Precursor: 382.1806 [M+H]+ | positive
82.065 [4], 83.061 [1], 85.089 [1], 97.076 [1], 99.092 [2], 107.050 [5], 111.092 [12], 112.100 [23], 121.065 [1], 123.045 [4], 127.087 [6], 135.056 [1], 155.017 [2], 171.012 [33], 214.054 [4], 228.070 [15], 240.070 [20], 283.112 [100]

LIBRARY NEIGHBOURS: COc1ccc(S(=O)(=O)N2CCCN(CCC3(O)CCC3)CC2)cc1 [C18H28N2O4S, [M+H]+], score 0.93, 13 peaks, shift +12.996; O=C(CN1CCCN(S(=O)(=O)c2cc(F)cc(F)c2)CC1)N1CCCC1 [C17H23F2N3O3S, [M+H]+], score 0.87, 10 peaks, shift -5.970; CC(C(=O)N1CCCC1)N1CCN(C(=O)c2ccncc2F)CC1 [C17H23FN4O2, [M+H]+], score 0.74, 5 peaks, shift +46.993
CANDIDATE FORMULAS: C18H24F5NO2 (+1.6 ppm), C18H27N3O4S (+2.9 ppm), C13H27F4N3O3S (+6.3 ppm); 71 CHNOPSFCl formulas within 10 ppm
FORMULA: C18H27N3O4S
FRAGMENTS: 283.112 C13H19N2O3S+, 240.070 C11H14NO3S+, 228.070 C10H14NO3S+, 171.012 C7H7O3S+, 112.100 C6H12N2+
SMILES: COc1ccc(S(=O)(=O)N2CCCN(CC(=O)N3CCCC3)CC2)cc1
NAME: 2-[4-(4-methoxybenzenesulfonyl)-1,4-diazepan-1-yl]-1-(pyrrolidin-1-yl)ethan-1-one
INSTRUMENT: Bruker timsTOF Pro 2
COLLISION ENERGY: 40 eV
CCS: 192.4
